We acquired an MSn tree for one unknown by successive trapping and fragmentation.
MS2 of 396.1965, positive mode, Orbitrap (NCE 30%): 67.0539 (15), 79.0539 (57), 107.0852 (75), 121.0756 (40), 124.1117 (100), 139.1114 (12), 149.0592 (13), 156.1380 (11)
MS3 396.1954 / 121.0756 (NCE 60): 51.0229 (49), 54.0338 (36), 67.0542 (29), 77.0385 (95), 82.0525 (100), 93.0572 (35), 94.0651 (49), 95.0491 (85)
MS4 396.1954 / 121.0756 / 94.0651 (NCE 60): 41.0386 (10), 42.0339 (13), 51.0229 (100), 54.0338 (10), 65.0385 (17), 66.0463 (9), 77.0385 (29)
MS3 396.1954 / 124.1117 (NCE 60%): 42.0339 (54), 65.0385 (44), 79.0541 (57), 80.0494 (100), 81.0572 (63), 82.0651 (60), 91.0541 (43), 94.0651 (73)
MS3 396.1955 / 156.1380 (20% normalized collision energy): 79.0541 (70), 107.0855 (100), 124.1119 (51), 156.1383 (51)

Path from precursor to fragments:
C19H30N3O4S+, minus C12H21NO4S gives C7H9N2+, minus CHN gives C6H8N+
C19H30N3O4S+, minus C11H16N2O4S gives C8H14N+
C19H30N3O4S+, minus C10H12N2O3S gives C9H18NO+
- Fragmented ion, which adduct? [M+H]+
- Give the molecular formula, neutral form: C19H29N3O4S
- 2D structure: N(c1ccc(NC(=O)NC2C(C)C(OC)C23CCC3)cc1C)S(=O)(=O)CC
